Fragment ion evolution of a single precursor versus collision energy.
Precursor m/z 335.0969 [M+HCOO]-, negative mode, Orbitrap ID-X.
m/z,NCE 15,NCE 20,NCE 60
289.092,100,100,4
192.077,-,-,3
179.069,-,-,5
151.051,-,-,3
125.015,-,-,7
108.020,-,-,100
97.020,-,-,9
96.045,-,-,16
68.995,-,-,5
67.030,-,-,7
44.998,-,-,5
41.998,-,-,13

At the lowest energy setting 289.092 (C11H12F3N4O2-) is the base peak; at the highest, 108.020 (C4H2N3O-) is.
State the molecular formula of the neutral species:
C11H13F3N4O2
Give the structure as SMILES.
O=C1CCCC(C(=O)Nc2cnn(CC(F)(F)F)c2)N1
